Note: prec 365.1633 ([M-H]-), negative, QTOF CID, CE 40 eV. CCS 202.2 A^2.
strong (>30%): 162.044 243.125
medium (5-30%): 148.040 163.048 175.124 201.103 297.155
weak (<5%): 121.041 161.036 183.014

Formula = C20H22N4O3
Fragments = 243.125 C13H15N4O-; 201.103 C12H13N2O-; 175.124 C11H15N2-; 162.044 C8H6N2O2-; 148.040 C8H6NO2-; 121.041 C6H5N2O-
Rdbe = 12
Smiles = Cc1ccccc1N1CCN(C(=O)Nc2cc(-c3ccoc3C)on2)CC1
Name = N-[5-(2-methylfuran-3-yl)-1,2-oxazol-3-yl]-4-(2-methylphenyl)piperazine-1-carboxamide
